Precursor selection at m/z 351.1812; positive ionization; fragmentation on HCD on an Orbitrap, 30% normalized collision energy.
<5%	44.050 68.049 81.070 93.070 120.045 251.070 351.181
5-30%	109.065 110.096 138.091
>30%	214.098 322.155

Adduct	[M+H]+
Precursor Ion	C20H23N4O2+
Fragments	322.155 C19H20N3O2+, 214.098 C12H12N3O+, 138.091 C8H12NO+, 120.045 C7H6NO+, 110.096 C7H12N+, 109.065 C7H9O+, 81.070 C6H9+
Formula	C20H22N4O2
Rdbe	12
Groups	amide, secondary amine, benzene ring, pyridine, piperidine
Smiles	O=C(Nc1cccnc1)c1ccc(NC(=O)C2CC23CCNCC3)cc1
